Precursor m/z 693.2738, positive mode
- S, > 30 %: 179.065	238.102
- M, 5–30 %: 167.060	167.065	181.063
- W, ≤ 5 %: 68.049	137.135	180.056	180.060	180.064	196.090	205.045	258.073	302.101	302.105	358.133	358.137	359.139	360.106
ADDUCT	[2M+Na]+
FORMULA	C15H21N5O2S
SMILES	CCc1nc(CN2CCC(NC(C)=O)(c3nc(C)cs3)C2)no1
INSTRUMENT	Bruker timsTOF Pro 2
COLLISION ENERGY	60 eV
CCS	262.0
